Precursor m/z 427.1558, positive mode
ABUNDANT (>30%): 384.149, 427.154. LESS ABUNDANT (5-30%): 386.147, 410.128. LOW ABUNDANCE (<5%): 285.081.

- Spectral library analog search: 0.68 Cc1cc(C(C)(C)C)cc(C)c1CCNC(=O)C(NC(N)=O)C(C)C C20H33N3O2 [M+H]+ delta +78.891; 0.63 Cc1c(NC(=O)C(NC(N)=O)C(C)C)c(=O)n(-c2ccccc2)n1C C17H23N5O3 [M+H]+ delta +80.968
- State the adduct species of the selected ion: [M+H]+
- Top-ranked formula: C20H22N6O3S
- Fragment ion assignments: 410.128 C20H20N5O3S+; 384.149 C19H22N5O2S+; 285.081 C14H13N4OS+
- Can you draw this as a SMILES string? COc1ccc(-n2c(SC(C(=O)NC(N)=O)C(C)C)nnc2-c2ccncc2)cc1
- Which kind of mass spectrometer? Bruker timsTOF Pro 2
- Which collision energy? 20 eV
- CCS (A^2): 207.1
